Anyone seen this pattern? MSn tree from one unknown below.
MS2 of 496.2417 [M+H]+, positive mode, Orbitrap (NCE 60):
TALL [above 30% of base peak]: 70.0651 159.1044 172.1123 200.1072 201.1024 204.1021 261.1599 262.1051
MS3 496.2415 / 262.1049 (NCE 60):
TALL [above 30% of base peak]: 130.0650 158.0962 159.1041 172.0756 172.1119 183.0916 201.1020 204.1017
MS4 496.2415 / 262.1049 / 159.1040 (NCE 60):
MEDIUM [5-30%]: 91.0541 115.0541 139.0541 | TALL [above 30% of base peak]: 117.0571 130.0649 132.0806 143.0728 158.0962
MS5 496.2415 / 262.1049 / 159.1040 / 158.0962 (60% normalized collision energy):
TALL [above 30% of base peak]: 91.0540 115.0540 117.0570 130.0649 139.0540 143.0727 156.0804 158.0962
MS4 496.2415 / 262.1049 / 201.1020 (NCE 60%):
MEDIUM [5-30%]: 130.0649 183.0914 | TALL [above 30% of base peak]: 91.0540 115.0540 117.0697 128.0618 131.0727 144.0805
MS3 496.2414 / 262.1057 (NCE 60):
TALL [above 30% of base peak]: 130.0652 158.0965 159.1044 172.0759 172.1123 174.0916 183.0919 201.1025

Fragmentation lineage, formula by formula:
C25H33F3N3O4+, minus C13H18N2O2 gives C12H15F3NO2+, minus CH2F3O2 gives C11H13N+, minus H gives C11H12N+
1. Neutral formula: C25H32F3N3O4
2. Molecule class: Organoheterocyclic compounds > Indoles and derivatives > Indolecarboxylic acids and derivatives
3. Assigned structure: CC(Cc1cc2c(c(C(N)=O)c1)N(CCCO)CC2)NCCOc1ccccc1OCC(F)(F)F
4. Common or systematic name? Silodosin
